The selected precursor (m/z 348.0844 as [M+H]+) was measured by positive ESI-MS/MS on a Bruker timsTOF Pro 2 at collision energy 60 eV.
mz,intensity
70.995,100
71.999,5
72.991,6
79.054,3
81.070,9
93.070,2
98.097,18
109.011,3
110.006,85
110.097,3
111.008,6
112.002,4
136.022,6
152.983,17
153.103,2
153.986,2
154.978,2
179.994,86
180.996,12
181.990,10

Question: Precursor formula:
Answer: C16H18N3O2S2+
Question: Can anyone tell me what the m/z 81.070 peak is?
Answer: C6H9+
Question: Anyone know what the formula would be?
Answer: C16H17N3O2S2
Question: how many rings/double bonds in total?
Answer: 10
Question: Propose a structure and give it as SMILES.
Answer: O=C1NC2(CCCCC2)C(=O)N1Cc1csc(-c2ccsc2)n1
Question: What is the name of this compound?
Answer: 3-{[2-(thiophen-3-yl)-1,3-thiazol-4-yl]methyl}-1,3-diazaspiro[4.5]decane-2,4-dione
